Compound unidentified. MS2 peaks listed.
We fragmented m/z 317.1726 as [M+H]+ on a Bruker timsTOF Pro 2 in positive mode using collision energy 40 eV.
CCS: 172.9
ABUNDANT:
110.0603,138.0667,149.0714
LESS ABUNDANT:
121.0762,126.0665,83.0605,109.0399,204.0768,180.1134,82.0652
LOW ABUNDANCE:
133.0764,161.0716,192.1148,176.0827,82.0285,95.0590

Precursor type [M+H]+; M(neutral) = 317.1726 - 1.0073 = 316.1653 Da.
Taking C15H20N6O2 from the 32 candidates at 10 ppm (+1.7 ppm error, RDBE 9).
Peak-by-peak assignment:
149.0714 C8H9N2O+, loss of C7H12N4O
138.0667 C6H8N3O+, loss of C9H13N3O
126.0665 C5H8N3O+, loss of C10H13N3O
121.0762 C7H9N2+, loss of C8H12N4O2
110.0603 C6H8NO+, loss of C9H13N5O
Each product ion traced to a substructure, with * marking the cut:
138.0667 *CNc1nccc(OC)n1
126.0665 *Nc1nccc(OC)n1
110.0603 *CC1CC(=O)N(C)C1*
It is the C15H20N6O2 compound drawn as COc1ccnc(NCC2CC(=O)N(C)C2c2nccn2C)n1.
